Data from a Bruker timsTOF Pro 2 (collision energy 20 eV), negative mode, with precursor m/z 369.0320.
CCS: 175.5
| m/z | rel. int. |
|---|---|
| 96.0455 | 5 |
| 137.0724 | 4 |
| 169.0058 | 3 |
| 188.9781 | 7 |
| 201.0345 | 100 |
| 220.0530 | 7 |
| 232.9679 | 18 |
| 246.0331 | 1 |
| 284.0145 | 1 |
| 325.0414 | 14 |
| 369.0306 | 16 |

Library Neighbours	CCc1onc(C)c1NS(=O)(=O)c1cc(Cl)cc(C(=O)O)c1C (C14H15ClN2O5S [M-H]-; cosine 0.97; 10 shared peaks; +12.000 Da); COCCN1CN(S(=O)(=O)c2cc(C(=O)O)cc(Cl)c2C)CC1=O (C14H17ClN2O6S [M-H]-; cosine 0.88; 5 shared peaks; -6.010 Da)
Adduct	[M-H]-
Neutral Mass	370.0390
Formula	C15H15ClN2O5S
Fragments	325.0414 C14H14ClN2O3S-; 232.9679 C8H6ClO4S-; 188.9781 C7H6ClO2S-; 137.0724 C7H9N2O-; 96.0455 C5H6NO-
Smiles	Cc1noc(C2CC2)c1NS(=O)(=O)c1cc(Cl)cc(C(=O)O)c1C
